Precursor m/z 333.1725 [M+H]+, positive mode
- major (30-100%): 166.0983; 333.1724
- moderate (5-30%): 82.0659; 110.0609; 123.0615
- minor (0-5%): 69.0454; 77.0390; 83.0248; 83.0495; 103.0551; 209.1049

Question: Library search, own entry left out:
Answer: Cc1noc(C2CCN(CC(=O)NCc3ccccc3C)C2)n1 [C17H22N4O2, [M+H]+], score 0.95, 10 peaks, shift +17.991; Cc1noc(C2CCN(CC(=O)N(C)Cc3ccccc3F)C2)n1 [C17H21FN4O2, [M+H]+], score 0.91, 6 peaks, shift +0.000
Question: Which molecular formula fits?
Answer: C17H21FN4O2
Question: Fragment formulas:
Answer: 123.0615 C8H8F+; 82.0659 C5H8N+
Question: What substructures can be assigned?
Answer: amide, tertiary amine, benzene ring, pyrrolidine, aryl fluoride
Question: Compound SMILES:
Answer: Cc1noc(C2CCN(CC(=O)NCc3ccc(C)c(F)c3)C2)n1
Question: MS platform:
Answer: Bruker timsTOF Pro 2
Question: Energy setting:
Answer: stepped 20/40/60 eV
Question: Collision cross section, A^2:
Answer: 186.5
